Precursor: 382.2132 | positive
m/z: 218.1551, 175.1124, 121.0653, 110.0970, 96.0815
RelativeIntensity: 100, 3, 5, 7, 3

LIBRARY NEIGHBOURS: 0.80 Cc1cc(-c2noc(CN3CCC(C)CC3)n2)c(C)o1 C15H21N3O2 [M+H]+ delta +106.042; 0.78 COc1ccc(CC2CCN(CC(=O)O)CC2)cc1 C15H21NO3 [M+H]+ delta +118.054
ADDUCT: [M+H]+
FORMULA: C22H27N3O3
FRAGMENTS: 218.1551 C14H20NO+; 121.0653 C8H9O+; 110.0970 C7H12N+
SMILES: COc1ccc(CC2CCN(Cc3nnc(-c4cc(C)oc4C)o3)CC2)cc1
NAME: 1-{[5-(2,5-dimethylfuran-3-yl)-1,3,4-oxadiazol-2-yl]methyl}-4-[(4-methoxyphenyl)methyl]piperidine
INSTRUMENT: Bruker timsTOF Pro 2
COLLISION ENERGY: 40 eV
CCS: 207.5
